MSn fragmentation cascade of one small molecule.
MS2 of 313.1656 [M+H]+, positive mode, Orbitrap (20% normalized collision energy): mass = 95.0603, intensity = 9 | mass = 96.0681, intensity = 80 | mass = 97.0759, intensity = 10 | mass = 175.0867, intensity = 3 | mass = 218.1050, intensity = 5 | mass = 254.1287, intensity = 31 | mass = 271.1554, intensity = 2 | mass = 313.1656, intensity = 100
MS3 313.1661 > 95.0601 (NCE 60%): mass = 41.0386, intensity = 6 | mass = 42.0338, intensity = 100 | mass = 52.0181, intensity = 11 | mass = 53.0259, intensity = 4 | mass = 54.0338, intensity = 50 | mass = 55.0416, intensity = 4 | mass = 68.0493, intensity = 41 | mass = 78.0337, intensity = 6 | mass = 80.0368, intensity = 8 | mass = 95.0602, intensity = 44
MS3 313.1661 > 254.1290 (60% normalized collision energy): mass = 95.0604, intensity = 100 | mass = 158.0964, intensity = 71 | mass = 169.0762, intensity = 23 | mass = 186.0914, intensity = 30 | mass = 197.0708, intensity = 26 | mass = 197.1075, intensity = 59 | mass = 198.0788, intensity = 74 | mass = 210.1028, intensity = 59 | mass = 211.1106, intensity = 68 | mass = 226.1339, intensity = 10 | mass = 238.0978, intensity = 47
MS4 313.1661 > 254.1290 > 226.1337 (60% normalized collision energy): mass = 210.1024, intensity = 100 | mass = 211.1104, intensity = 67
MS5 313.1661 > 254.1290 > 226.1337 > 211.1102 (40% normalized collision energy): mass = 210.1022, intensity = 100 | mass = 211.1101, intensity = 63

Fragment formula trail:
C17H21N4O2+ -(C12H14N2O2)-> C5H7N2+
C17H21N4O2+ -(C2H5NO)-> C15H16N3O+ -(CO)-> C14H16N3+ -(CH3)-> C13H13N3+
Empirical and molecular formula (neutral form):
C17H20N4O2
Top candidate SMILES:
CC(=O)Nc1c(OCc2cncn2C)n(C)c2c(C)cccc12
